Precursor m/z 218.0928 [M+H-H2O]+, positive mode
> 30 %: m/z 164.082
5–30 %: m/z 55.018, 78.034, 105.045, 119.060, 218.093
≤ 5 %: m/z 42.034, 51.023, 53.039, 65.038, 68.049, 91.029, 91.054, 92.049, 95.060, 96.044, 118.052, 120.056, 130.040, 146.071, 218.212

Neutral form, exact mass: 235.0957
Best-fit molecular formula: C11H13N3O3
Major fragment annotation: 164.082 C8H10N3O+, 146.071 C8H8N3+, 55.018 C3H3O+
Compute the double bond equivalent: 7
Putative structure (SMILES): Cc1cc(=O)n(CCC(=O)O)c2nn(C)cc12
Instrument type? Orbitrap ID-X, MSn scans merged into one pseudo-MS2
CE: stepped or merged NCE 20/30/40/60
